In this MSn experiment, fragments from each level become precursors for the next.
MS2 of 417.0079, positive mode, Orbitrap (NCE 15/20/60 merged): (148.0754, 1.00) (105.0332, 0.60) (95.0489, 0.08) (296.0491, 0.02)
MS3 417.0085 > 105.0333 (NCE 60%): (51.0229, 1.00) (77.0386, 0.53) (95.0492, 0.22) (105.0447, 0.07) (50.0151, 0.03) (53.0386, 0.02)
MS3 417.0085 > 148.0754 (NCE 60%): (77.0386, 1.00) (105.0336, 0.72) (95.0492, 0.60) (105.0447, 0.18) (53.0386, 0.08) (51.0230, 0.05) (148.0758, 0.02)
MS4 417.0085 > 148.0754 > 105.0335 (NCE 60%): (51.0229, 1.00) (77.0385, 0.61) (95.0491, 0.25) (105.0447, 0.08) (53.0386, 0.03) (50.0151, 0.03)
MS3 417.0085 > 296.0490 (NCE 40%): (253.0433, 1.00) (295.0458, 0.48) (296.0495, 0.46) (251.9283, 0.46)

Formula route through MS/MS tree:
C16H15Cl2N2O5S+ -(C9H10Cl2N2O4S)-> C7H5O+
C16H15Cl2N2O5S+ -(C7H5Cl2NO4S)-> C9H10NO+ -(C2H5N)-> C7H5O+
ADDUCT: [M+H]+
FORMULA: C16H14Cl2N2O5S
CLASS: Benzenoids > Benzene and substituted derivatives > Benzoic acids and derivatives
SMILES: c1c(C(=O)OCCNC(=O)c2ccccc2)c(Cl)cc(Cl)c1S(N)(=O)=O
